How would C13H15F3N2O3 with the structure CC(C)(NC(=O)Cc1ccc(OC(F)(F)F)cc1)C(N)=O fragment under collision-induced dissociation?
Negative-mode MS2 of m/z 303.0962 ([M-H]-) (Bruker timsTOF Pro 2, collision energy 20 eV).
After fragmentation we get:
{{84.9911, 39.3}; {101.0727, 30.1}; {127.0517, 100.0}; {175.0376, 53.9}; {201.0174, 48.0}; {303.0969, 33.9}}
